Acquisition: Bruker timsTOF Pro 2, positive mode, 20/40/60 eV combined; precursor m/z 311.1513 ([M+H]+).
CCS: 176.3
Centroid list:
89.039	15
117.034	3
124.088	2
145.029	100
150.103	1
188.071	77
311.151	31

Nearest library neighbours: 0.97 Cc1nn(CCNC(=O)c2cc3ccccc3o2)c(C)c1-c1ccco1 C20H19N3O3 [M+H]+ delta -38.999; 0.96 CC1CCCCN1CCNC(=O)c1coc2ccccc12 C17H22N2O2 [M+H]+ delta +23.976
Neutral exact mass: 310.1430
Formula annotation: C17H18N4O2
How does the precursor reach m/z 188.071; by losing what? C6H9N3
Identify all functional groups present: amide; secondary amine; benzene ring; piperazine; furan; pyrazole
Enter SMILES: Cn1cc(C2CNCCN2C(=O)c2coc3ccccc23)cn1
